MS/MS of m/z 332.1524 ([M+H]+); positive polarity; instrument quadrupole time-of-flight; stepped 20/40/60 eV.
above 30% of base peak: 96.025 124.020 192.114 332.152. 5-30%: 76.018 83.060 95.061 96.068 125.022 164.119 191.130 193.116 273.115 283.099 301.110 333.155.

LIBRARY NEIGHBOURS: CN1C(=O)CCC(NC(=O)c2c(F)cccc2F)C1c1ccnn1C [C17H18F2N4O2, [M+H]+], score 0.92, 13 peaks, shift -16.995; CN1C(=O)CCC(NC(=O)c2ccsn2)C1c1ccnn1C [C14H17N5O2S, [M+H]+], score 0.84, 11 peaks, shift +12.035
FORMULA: C16H18FN5O2
FRAGMENTS: 301.110 C15H14FN4O2+, 192.114 C10H14N3O+, 191.130 C10H15N4+, 124.020 C6H3FNO+, 96.025 C5H3FN+
NEUTRAL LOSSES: CH5N (methylamine) to 301.110
SMILES: C(=O)(NC1CCC(=O)N(C)C1c1ccnn1C)c1ccncc1F
